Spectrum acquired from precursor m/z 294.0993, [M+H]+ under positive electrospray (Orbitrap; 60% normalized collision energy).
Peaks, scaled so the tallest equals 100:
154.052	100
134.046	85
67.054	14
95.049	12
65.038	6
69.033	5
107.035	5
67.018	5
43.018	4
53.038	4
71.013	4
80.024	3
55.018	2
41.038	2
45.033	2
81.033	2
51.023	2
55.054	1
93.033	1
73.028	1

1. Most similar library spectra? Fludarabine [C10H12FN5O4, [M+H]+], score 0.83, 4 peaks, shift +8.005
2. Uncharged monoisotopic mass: 293.0924
3. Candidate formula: C12H12FN5O3
4. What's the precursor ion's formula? C12H13FN5O3+
5. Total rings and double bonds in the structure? 9
6. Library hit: Islatravir
7. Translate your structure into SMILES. C#CC1(CO)OC(n2cnc3c(N)nc(F)nc32)CC1O
